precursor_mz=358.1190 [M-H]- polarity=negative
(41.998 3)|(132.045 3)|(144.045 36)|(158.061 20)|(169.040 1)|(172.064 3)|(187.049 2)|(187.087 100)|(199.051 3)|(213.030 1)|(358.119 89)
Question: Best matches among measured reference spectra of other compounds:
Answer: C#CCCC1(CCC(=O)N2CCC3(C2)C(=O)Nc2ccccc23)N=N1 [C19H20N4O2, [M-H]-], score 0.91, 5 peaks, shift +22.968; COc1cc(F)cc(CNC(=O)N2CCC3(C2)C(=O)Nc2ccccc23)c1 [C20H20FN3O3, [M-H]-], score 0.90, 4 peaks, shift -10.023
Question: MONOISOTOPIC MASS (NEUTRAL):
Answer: 359.1270
Question: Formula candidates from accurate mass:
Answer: C15H18N7O2P (+0.9 ppm), C21H17N3O3 (-2.0 ppm), C15H28Cl2FNOS (+2.8 ppm), C14H28ClFNO2PS (+3.3 ppm), C14H22N3O6P (+4.6 ppm); 44 CHNOPSFCl formulas within 5 ppm
Question: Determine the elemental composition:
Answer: C21H17N3O3
Question: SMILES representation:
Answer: O=C(c1c[nH]c(=O)c2ccccc12)N1CCC2(C1)C(=O)Nc1ccccc12
Question: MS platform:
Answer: Orbitrap ID-X
Question: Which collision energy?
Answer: stepped or merged NCE 20/45/60
